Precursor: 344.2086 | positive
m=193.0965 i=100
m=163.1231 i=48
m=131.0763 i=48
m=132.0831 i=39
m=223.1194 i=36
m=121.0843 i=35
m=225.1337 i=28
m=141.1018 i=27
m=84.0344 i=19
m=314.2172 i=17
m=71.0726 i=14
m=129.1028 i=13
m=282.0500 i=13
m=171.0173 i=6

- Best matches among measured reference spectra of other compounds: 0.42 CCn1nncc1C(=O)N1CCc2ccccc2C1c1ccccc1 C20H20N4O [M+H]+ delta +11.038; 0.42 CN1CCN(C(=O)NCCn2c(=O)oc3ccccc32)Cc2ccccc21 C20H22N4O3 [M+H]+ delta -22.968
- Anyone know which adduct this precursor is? [M+H]+
- Mass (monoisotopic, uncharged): 343.2008
- Chemical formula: C18H25N5O2
- Give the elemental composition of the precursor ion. C18H26N5O2+
- Annotate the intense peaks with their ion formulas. 225.1337 C10H17N4O2+; 223.1194 C10H15N4O2+; 163.1231 C10H15N2+
- Which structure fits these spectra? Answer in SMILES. N(C(=O)N1CCN(C)c2ccccc2C1)C(c1nc(C)no1)C(C)C
- Instrument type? Bruker timsTOF Pro 2
- Collision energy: stepped 20/40/60 eV
- Collision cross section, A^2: 253.7
